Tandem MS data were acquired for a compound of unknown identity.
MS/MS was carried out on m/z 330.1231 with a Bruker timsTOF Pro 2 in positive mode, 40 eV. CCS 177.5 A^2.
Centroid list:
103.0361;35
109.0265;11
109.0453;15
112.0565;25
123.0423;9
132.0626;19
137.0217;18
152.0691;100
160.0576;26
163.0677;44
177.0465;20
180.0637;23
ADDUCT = [M+H]+
FORMULA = C15H15F4N3O
SMILES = Cc1ccc(-c2noc(C3CN(C)CC3C(F)(F)F)n2)cc1F
